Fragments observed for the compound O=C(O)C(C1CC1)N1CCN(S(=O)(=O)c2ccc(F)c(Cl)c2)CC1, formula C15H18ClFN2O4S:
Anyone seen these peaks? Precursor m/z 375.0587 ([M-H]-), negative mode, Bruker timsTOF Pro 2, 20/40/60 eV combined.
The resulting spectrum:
ABUNDANT, 30-100%: 375.0577 [C15H17ClFN2O4S-] 331.0683 [C14H17ClFN2O2S-] 192.9532 [C6H3ClFO2S-]
LESS ABUNDANT, 5-30%: 207.9641 [C6H4ClFNO2S-] 128.9918 [C6H3ClF-]
CCS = 189.2
